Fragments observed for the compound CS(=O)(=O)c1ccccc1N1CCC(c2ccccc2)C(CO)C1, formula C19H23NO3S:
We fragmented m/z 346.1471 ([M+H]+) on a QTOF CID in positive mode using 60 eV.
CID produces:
- 77.0388 ... 17 C6H5+
- 91.0545 ... 100 C7H7+
- 92.0498 ... 27 C6H6N+
- 104.0497 ... 55 C7H6N+
- 105.0571 ... 32 C7H7N+
- 105.0699 ... 16 C8H9+
- 115.0546 ... 41 C9H7+
- 117.0703 ... 41 C9H9+
- 118.0656 ... 63 C8H8N+
- 128.0623 ... 27 C10H8+
- 129.0702 ... 29 C10H9+
- 130.0657 ... 42 C9H8N+
- 136.0219 ... 21 C7H6NS+
- 144.0813 ... 62 C10H10N+
- 145.0890 ... 15 C10H11N+
- 184.0431 ... 29 C8H10NO2S+
Collision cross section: 177.2
